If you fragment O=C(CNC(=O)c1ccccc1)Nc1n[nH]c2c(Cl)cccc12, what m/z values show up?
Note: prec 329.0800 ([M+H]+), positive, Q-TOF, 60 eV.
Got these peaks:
77.039 89 C6H5+
90.034 4 C6H4N+
99.000 3
105.034 100 C7H5O+
114.011 3
126.011 4
133.064 34
141.022 5
151.007 2 C7H4ClN2+
168.033 11 C7H7ClN3+
CCS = 176.8
